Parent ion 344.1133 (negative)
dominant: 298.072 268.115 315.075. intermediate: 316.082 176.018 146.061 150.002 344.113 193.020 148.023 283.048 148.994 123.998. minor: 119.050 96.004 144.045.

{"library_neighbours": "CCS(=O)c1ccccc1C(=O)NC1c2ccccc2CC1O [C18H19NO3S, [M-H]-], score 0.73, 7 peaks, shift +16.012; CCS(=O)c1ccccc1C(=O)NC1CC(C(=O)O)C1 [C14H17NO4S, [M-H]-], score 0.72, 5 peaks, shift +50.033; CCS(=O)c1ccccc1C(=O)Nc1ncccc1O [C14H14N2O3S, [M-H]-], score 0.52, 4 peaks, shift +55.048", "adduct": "[M-H]-", "formula": "C19H20FNO2S", "fragments": "316.082 C17H15FNO2S-; 315.075 C17H14FNO2S-; 298.072 C17H13FNOS-; 268.115 C17H15FNO-; 176.018 C9H6NOS-", "smiles": "CCS(=O)c1ccccc1C(=O)NC1CC(c2ccc(F)cc2)C1", "name": "2-(ethanesulfinyl)-N-[(1r,3r)-3-(4-fluorophenyl)cyclobutyl]benzamide", "instrument": "Bruker timsTOF Pro 2", "collision_energy": "20/40/60 eV combined", "ccs": "186.2"}
